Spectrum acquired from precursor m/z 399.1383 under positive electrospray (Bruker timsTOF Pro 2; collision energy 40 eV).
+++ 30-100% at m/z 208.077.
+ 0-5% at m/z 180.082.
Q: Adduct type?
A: [M+H]+
Q: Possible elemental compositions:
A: C21H22N2O4S (+2.5 ppm), C24H19ClN4 (+3.0 ppm), C21H22F4OS (-4.3 ppm), C13H23FN4O7S (+9.7 ppm); 162 CHNOPSFCl formulas within 10 ppm
Q: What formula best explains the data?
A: C21H22N2O4S
Q: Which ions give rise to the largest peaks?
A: 208.077 C14H10NO+, 180.082 C13H10N+
Q: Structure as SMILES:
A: CS(=O)(=O)CC1(CC(=O)NC(c2cccnc2)c2cc3ccccc3o2)CC1
Q: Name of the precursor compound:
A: N-[(1-benzofuran-2-yl)(pyridin-3-yl)methyl]-2-[1-(methanesulfonylmethyl)cyclopropyl]acetamide
